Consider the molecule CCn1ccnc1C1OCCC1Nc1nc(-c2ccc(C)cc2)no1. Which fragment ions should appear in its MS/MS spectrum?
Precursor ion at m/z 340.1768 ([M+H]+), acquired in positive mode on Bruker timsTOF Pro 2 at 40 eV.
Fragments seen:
{"data": [[91.055,17,"C7H7+"],[159.056,45,"C9H7N2O+"],[162.067,34,"C8H8N3O+"],[165.103,19,"C9H13N2O+"],[178.098,67,"C9H12N3O+"],[188.083,13,"C10H10N3O+"],[190.098,100,"C10H12N3O+"],[208.109,70]]}
